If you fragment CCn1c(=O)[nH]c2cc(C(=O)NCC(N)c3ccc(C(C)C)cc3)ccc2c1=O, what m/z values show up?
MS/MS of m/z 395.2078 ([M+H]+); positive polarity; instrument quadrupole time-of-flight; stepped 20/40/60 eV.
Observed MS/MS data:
Peak m/z	Rel. Int. (%)
105.045	5.0
106.031	2.8
118.029	9.9
133.040	8.3
161.035	11.2
161.072	10.0
189.067	19.4
217.062	100.0
378.182	56.7
CCS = 213.7
